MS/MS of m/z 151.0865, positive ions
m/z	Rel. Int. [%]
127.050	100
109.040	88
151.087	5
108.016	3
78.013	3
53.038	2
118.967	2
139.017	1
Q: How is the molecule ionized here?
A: [M+H-H2O]+
Q: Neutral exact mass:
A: 168.0899
Q: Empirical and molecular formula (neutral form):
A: C8H12N2O2
Q: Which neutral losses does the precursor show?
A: C3H6 (propene) to 109.040
Q: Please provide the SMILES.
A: c1(C)cc(C(=O)O)nn1C(C)C
Q: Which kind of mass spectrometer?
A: Orbitrap ID-X
Q: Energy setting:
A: NCE 20%
